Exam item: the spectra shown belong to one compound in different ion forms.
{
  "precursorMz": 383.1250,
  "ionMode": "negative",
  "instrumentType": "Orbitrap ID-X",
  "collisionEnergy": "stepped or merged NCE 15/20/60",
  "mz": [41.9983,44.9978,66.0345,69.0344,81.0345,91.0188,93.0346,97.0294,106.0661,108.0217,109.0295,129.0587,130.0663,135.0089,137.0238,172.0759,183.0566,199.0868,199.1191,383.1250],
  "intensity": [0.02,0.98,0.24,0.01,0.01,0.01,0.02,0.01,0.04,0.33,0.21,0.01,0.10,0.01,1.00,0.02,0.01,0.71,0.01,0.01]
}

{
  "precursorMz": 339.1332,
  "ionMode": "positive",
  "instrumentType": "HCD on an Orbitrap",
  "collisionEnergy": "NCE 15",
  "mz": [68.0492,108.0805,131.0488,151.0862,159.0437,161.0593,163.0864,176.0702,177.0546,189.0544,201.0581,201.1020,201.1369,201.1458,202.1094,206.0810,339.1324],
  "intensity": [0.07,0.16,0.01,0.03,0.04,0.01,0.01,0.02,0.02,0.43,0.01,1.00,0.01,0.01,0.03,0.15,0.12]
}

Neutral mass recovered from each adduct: 338.1268 from 383.1250 as [M+HCOO]-; 338.1259 from 339.1332 as [M+H]+.
1. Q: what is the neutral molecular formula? C19H18N2O4
2. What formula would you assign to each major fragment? from the [M+HCOO]- precursor, 199.0868 C12H11N2O-; 137.0238 C7H5O3-; 108.0217 C6H4O2-; 66.0345 C4H4N-; 44.9978 CHO2-
3. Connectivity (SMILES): c1ccc(NC(=O)NCC#CCOc2ccc3c(c2)OCO3)c(C)c1
